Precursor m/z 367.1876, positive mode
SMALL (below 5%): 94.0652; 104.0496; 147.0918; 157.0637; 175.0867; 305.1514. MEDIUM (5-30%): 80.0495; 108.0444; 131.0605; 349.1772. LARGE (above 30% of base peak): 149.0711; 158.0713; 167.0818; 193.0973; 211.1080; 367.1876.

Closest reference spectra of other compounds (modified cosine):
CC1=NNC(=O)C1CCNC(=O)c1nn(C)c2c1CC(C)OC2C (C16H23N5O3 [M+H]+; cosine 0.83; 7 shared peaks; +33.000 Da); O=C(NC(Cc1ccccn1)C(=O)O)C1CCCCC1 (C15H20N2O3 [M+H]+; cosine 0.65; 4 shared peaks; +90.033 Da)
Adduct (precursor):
[M+H]+
Formula:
C19H22N6O2
Main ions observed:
167.0818 C8H11N2O2+, 158.0713 C9H8N3+, 149.0711 C8H9N2O+
Tentative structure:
c12c(c(C(=O)NCc3cccnc3-n3ccnc3)nn1C)CC(C)OC2C
Instrument:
Orbitrap ID-X
Collision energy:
NCE 20/45/60 merged
